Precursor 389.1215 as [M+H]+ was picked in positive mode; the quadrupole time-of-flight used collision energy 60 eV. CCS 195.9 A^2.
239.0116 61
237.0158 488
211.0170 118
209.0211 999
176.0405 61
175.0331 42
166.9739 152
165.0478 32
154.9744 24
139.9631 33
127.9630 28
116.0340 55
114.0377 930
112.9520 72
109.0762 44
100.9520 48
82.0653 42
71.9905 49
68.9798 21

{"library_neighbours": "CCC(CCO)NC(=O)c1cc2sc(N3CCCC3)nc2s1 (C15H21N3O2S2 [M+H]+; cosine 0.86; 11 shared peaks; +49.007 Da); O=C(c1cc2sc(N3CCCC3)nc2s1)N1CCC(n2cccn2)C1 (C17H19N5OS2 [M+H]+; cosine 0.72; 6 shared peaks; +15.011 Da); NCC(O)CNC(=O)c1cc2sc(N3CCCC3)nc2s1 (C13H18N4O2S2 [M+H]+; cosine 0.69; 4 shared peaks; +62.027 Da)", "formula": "C17H20N6OS2", "fragments": "237.0158 C10H9N2OS2+, 166.9739 C6H3N2S2+, 139.9631 C5H2NS2+, 109.0762 C6H9N2+, 82.0653 C5H8N+", "smiles": "O=C(c1cc2sc(N3CCCC3)nc2s1)N1CCC(n2cncn2)CC1"}
